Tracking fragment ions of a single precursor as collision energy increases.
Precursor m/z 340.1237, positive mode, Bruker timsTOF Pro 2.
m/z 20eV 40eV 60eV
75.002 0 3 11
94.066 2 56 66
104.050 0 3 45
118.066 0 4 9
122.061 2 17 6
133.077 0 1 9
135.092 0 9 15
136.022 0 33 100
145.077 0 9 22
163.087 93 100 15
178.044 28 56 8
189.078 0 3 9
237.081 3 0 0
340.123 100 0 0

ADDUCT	[M+H]+
FORMULA	C17H17N5OS
SMILES	Cc1ncc(C(=O)Nc2nc(-c3ccccc3)ns2)c(C(C)C)n1
